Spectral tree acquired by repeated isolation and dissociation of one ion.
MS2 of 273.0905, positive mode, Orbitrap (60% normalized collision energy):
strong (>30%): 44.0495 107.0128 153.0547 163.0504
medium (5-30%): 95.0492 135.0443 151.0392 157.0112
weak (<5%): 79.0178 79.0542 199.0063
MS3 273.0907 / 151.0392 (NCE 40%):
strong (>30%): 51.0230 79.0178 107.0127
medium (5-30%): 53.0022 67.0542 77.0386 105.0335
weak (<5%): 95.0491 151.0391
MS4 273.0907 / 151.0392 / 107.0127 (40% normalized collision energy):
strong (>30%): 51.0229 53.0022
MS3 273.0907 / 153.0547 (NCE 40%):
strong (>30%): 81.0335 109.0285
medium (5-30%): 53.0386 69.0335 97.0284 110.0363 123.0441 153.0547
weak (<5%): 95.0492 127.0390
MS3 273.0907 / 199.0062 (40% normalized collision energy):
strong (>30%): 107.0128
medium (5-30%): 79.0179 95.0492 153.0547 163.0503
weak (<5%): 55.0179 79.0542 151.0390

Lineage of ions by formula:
C11H17N2O4S+, minus C3H10N2 gives C8H7O4S+
adduct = [M+H]+
formula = C11H16N2O4S
smiles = CN(CCN)S(=O)(=O)c1ccc2c(c1)OCCO2
